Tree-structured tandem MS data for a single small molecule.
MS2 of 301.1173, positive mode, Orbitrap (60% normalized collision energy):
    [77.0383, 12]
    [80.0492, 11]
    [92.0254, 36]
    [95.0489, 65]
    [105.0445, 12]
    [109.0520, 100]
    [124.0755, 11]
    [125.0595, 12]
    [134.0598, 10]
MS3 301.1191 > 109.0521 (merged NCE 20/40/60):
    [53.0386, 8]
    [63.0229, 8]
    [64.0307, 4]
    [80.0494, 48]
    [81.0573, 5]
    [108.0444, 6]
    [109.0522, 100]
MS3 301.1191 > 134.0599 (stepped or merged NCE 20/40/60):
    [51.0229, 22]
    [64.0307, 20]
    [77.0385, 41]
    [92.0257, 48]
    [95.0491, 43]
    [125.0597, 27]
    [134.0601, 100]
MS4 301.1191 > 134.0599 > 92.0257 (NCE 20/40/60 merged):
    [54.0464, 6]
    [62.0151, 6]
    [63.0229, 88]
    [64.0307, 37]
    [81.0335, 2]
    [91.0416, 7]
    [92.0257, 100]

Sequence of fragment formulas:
C16H17N2O4+ -(C10H10NO3)-> C6H7NO+
C16H17N2O4+ -(C8H9NO3)-> C8H8NO+ -(C2H4N)-> C6H4O+
Name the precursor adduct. [M+H]+. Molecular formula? C16H16N2O4. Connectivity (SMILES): COc1ccc(C=NOC(=O)Nc2ccccc2OC)cc1.
